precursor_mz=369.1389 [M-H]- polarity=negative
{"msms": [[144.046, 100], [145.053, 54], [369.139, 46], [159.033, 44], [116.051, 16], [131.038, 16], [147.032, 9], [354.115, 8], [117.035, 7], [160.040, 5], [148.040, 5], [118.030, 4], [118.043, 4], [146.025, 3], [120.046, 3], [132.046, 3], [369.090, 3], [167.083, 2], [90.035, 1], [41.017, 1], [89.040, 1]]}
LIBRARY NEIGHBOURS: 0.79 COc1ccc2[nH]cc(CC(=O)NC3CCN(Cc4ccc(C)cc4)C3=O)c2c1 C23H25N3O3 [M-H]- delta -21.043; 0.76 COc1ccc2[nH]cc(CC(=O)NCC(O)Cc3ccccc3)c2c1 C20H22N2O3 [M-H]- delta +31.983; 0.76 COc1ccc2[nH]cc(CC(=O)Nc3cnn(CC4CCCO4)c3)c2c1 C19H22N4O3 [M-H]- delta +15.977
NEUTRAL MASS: 370.1463
FORMULA: C19H22N4O2S
SMILES: COc1ccc2[nH]cc(CC(=O)NC3CCN(c4nccs4)CC3)c2c1
INSTRUMENT: Orbitrap ID-X, MSn scans merged into one pseudo-MS2
COLLISION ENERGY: stepped or merged NCE 20/40/45/60
